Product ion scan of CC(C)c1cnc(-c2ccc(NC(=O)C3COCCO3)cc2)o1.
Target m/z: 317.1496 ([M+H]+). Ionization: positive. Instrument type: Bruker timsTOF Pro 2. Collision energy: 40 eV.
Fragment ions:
strong (>30%): 317.150 [C17H21N2O4+] 289.155 [C16H21N2O3+] 229.098 [C13H13N2O2+] 203.118 [C12H15N2O+] 144.045 [C9H6NO+] 120.045 [C7H6NO+]
medium (5-30%): 234.077 227.119 [C14H15N2O+] 206.082 [C11H12NO3+] 204.110 146.024 [C8H4NO2+] 121.037
Collision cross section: 185.3
